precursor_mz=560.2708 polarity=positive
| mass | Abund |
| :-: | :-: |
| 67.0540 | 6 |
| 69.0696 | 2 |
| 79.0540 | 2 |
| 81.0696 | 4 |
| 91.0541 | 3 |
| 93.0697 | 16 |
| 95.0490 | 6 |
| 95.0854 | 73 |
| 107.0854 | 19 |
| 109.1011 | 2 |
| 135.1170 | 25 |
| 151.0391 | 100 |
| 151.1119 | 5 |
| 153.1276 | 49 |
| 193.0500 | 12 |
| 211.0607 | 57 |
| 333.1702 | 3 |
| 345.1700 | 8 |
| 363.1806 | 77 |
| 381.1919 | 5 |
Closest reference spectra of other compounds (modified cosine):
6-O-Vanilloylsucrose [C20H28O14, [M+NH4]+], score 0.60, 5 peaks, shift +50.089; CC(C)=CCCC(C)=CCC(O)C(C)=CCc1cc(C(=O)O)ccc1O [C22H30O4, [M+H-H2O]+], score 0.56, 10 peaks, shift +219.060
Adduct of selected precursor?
[M+NH4]+
Give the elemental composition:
C26H38O12
Compound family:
Carbohydrates and carbohydrate conjugates
Which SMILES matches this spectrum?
CC=C1C(OC2OC(CO)C(O)C(O)C2O)OC=C2C(=O)OC3CC(C(C)CO)C(COC(=O)CC21)C3C
What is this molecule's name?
Jasminin
Instrument:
Orbitrap ID-X
Collision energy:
stepped or merged NCE 15/20/60
